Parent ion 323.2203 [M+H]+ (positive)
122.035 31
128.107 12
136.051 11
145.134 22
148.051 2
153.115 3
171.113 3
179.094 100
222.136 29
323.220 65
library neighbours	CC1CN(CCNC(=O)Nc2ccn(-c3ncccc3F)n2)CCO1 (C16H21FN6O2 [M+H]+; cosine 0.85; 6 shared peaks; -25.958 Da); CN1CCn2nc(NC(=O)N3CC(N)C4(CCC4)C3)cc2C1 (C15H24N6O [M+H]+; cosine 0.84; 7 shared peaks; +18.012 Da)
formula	C15H26N6O2
precursor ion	C15H27N6O2+
rdbe	6
smiles	CC1CN(CCNC(=O)Nc2cc3n(n2)CCN(C)C3)CCO1
instrument	Bruker timsTOF Pro 2
collision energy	stepped 20/40/60 eV
ccs	182.0
